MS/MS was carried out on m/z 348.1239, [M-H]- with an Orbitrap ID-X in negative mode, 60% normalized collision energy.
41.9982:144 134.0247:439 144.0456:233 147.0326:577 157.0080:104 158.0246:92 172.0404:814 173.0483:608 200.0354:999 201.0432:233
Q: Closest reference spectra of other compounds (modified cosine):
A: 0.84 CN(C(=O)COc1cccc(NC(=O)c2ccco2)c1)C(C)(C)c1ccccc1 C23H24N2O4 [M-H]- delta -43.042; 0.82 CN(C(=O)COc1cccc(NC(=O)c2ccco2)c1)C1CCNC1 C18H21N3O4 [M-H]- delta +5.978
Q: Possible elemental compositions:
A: C21H19NO4 (-0.7 ppm), C22H20FNS (+3.2 ppm), C14H16F5N5 (-4.0 ppm); 35 CHNOPSFCl formulas within 5 ppm
Q: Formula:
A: C21H19NO4
Q: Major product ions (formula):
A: 200.0354 C11H6NO3-, 173.0483 C10H7NO2-, 172.0404 C10H6NO2-, 144.0456 C9H6NO-, 134.0247 C7H4NO2-
Q: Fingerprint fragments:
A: 41.9982 = cyanate
Q: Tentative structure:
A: Cc1ccc(C(=O)C(C)Oc2cccc(NC(=O)c3ccco3)c2)cc1
